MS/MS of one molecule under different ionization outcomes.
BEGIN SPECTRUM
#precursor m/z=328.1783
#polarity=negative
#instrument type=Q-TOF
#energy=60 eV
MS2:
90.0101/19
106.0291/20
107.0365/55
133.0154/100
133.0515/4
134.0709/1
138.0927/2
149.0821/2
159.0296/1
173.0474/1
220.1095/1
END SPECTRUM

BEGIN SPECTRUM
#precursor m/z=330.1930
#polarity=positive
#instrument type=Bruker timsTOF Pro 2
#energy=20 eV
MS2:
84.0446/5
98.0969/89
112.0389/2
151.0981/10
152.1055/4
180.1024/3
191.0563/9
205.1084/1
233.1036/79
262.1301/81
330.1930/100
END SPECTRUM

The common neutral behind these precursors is 329.1856 from 328.1783 as [M-H]-, 329.1857 from 330.1930 as [M+H]+.
Question: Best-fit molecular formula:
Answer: C17H23N5O2
Question: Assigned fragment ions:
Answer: from the [M+H]+ precursor, 262.1301 C12H16N5O2+, 233.1036 C11H13N4O2+, 191.0563 C8H7N4O2+, 151.0981 C7H11N4+, 98.0969 C6H12N+
Question: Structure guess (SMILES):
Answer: CC(C)n1cc(C#N)c(NC(=O)C2CC(=O)N(C3CCCC3)C2)n1
